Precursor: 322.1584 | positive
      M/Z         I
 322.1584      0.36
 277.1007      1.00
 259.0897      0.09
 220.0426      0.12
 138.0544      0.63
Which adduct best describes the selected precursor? [M+H]+. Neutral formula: C16H23N3O2S. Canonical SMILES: Cc1ccc2c(c1)NC(=O)C(CC(=O)NCCCN(C)C)S2. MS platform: Orbitrap ID-X. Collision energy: NCE 30.
